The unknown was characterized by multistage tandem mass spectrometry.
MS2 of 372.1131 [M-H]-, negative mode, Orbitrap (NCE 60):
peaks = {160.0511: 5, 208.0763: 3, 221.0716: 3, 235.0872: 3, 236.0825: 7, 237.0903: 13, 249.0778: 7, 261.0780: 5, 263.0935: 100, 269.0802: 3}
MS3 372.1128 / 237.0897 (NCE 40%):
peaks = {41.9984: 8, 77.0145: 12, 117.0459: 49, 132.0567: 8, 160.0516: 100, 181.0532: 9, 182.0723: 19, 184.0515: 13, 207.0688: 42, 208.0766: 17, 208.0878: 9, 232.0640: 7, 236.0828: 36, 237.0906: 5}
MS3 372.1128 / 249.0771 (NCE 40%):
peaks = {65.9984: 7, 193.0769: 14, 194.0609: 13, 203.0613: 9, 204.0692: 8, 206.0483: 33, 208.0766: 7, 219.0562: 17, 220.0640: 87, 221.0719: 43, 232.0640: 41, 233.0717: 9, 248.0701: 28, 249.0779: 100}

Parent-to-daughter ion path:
C17H18N5O3S-, minus C3H9NO2S gives C14H9N4O-
Formula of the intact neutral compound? C17H19N5O3S. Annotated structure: CN(C)S(=O)(=O)N1CCc2c(nc3cc(-c4ccccc4)[nH]n3c2=O)C1. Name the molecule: N~6~,N~6~-DIMETHYL-9-OXO-2-PHENYL-5,7,8,9-TETRAHYDROPYRAZOLO[1,5-A]PYRIDO[3,4-D]PYRIMIDINE-6(1H)-SULFONAMIDE.
